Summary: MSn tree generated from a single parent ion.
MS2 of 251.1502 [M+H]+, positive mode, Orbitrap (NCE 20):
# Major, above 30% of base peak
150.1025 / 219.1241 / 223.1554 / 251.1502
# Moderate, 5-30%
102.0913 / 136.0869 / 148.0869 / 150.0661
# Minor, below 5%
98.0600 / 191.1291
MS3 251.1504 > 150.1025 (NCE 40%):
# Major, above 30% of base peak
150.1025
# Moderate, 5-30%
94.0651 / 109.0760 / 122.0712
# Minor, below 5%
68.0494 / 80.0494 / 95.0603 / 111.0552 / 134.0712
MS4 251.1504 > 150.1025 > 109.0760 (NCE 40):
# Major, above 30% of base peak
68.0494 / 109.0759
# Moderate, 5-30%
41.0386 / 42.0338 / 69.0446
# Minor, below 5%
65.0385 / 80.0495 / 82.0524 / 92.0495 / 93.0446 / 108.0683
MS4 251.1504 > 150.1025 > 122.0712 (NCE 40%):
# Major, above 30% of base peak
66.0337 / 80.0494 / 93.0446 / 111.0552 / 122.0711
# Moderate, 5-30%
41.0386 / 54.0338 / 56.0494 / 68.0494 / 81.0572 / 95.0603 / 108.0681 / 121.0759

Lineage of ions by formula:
C12H19N4O2+ -(C4H7NO2)-> C8H12N3+ -(C2H3N)-> C6H9N2+
C12H19N4O2+ -(C4H7NO2)-> C8H12N3+ -(C2H4)-> C6H8N3+
1. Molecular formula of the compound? C12H18N4O2
2. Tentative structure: COCCN1CCN(c2nccc(C)n2)CC1=O
